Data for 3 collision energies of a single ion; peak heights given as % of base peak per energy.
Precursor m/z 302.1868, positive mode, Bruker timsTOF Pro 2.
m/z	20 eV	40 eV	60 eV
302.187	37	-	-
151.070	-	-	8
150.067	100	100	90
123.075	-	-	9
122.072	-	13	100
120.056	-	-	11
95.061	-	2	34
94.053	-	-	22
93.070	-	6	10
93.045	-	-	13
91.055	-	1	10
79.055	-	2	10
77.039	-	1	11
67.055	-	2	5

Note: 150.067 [C7H8N3O+] is the top peak at low CE, replaced by 122.072 [C6H8N3+] once the energy is high.
1. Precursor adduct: [M+H]+
2. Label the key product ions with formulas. 150.067 C7H8N3O+; 122.072 C6H8N3+; 120.056 C6H6N3+; 95.061 C5H7N2+; 94.053 C5H6N2+; 93.045 C5H5N2+; 79.055 C6H7+; 77.039 C6H5+
3. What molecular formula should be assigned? C17H23N3O2
4. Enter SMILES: N1C(=O)CN(C(=O)CCCC2CCCCC2)c2ccncc21
